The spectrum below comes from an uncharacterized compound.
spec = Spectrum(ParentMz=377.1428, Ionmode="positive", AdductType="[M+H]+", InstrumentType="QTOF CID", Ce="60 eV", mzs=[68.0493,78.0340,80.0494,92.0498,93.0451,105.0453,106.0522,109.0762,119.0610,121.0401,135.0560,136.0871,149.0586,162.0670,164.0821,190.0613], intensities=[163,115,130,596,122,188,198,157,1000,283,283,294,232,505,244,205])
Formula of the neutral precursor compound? C18H18F2N4O3
Annotated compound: 1-{[3-(2,2-difluoroethoxy)phenyl]methyl}-3-[3-(furan-2-yl)-1-methyl-1H-pyrazol-5-yl]urea
Compound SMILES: Cn1nc(-c2ccco2)cc1NC(=O)NCc1cccc(OCC(F)F)c1
